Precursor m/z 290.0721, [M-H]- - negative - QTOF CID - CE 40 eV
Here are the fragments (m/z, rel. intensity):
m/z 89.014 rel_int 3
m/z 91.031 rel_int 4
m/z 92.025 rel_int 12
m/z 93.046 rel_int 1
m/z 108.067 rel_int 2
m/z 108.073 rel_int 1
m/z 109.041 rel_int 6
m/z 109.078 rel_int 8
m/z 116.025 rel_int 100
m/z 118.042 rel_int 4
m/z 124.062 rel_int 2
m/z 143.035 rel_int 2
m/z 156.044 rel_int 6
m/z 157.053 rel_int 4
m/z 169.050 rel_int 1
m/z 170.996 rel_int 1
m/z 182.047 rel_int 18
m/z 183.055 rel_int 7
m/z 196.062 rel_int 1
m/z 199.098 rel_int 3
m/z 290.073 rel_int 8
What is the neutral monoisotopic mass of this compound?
291.0790
Best-matching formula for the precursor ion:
C12H12N5O2S-
Can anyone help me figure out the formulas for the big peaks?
118.042 C6H4N3-; 116.025 C6H2N3-; 109.078 C6H9N2-; 91.031 C5H3N2-; 89.014 C5HN2-
Which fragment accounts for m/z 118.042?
C6H4N3-
Proposed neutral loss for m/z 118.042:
C6H8N2O2S
Which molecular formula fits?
C12H13N5O2S
Unsaturation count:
9
Q: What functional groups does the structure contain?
aniline nitrogen, nitrile, sulfonamide, pyridine, imidazole
Candidate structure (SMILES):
CC(C)n1cnc(S(=O)(=O)Nc2cc(C#N)ccn2)c1
